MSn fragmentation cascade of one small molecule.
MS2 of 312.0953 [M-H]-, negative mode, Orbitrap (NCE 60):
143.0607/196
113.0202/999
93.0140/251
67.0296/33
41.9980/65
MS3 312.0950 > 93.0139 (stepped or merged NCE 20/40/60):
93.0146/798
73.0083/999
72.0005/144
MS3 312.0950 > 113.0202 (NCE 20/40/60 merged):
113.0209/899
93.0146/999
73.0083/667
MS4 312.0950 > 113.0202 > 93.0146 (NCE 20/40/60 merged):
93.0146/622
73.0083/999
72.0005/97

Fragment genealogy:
C17H12F2N3O- -(C11H10FN3O)-> C6H2F-
C17H12F2N3O- -(C11H9N3O)-> C6H3F2- -(FH)-> C6H2F-
FORMULA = C17H13F2N3O
SMILES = O=C(NCc1ccc(-n2ccnc2)cc1)c1ccc(F)c(F)c1
NAME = 3,4-DIFLUORO-N-{[4-(1H-IMIDAZOL-1-YL)PHENYL]METHYL}BENZAMIDE
